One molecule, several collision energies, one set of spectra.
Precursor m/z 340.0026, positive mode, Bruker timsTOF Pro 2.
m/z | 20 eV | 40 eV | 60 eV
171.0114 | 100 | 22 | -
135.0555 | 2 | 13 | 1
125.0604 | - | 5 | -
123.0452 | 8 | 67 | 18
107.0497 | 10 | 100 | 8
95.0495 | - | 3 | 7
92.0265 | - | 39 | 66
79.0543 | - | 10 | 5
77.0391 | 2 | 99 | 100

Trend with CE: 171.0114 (C7H7O3S+) dominant early, 77.0391 (C6H5+) dominant late.
Adduct	[M+H]+
Formula	C10H8F3N3O3S2
Smiles	COc1ccc(S(=O)(=O)Nc2nnc(C(F)(F)F)s2)cc1
